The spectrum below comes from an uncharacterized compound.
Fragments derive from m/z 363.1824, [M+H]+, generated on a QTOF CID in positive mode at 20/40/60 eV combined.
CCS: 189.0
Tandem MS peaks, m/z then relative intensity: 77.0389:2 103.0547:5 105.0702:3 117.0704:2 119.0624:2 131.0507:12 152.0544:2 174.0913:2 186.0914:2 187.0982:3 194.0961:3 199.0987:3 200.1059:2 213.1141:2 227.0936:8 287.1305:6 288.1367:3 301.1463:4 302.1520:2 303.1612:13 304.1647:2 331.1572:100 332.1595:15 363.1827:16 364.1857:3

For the [M+H]+ case the neutral comes to 363.1824 - 1.0073 = 362.1751 Da.
Formula: C21H22N4O2, +2.3 ppm, RDBE 13 (one of 66 candidates at 10 ppm).
Main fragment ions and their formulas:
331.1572 C20H19N4O+, loss of methanol (CH4O)
303.1612 C19H19N4+, loss of C2H4O2
301.1463 C19H17N4+, loss of C2H6O2
287.1305 C18H15N4+, loss of C3H8O2
227.0936 C12H11N4O+, loss of C9H12O
131.0507 C9H7O+, loss of C12H16N4O
103.0547 C8H7+, loss of C13H16N4O2
Each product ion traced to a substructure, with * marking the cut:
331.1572 *Cc1cccc(CC(=O)Nc2cccc(-c3nc(C4CC4)n[nH]3)c2)c1
227.0936 *C(=O)Nc1cccc(-c2nc(C3CC3)n[nH]2)c1
131.0507 *Cc1cccc(CC(*)=O)c1
103.0547 *Cc1cccc(C*)c1
Confirmed: COCc1cccc(CC(=O)Nc2cccc(-c3nc(C4CC4)n[nH]3)c2)c1 (C21H22N4O2).
